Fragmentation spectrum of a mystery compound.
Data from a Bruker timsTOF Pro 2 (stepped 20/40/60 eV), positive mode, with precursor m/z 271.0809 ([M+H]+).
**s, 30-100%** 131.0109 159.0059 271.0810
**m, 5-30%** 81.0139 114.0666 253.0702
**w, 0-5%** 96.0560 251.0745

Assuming [M+H]+, what neutral mass results? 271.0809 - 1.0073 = 270.0736 Da.
Mass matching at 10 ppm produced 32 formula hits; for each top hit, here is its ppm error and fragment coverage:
C6H15FN6OS2 +1.3 ppm, 88%
C7H15ClN4O5 +1.9 ppm, 60%
C11H9F3N4O +2.9 ppm, 100%
C8H11ClN8O -3.0 ppm, 57%
Since C11H9F3N4O explains more fragment intensity than any rival, it was chosen (+2.9 ppm, RDBE 8).
Fragments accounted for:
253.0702 C11H8F3N4+, loss of water (H2O)
159.0059 C7H2F3O+, loss of C4H8N4
131.0109 C6H2F3+, loss of C5H8N4O
96.0560 C4H6N3+, loss of C7H4F3NO
Fragment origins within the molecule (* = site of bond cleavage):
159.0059 *C(=O)c1c(F)ccc(F)c1F
131.0109 *c1c(F)ccc(F)c1F
96.0560 *c1nnc(C)n1C
So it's Cc1nnc(NC(=O)c2c(F)ccc(F)c2F)n1C, which fits C11H9F3N4O.
